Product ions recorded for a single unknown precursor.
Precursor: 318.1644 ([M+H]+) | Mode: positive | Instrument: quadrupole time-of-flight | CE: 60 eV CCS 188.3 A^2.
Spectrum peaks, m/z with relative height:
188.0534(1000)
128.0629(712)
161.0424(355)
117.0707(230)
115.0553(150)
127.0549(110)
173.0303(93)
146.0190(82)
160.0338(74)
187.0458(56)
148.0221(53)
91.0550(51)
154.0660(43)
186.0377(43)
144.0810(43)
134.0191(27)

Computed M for [M+H]+: 318.1644 - 1.0073 = 317.1571
Within 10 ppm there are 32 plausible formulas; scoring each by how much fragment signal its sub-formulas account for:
C11H22F3N3O4 +2.8 ppm, 79%
C17H23N3OS +3.0 ppm, 95%
C10H20FN9S +7.8 ppm, 92%
C8H22F2N7O2P +9.6 ppm, 90%
Most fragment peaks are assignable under C17H23N3OS, so it is kept (+3.0 ppm, RDBE 8).
MS2 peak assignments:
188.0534 C11H10NS+, loss of C6H14N2O
128.0629 C10H8+, loss of C7H16N3OS
127.0549 C10H7+, loss of C7H17N3OS
117.0707 C9H9+, loss of C8H15N3OS
115.0553 C9H7+, loss of C8H17N3OS
Answer: C17H23N3OS, Cc1ncsc1-c1ccc(CN2CCN(CCO)CC2)cc1
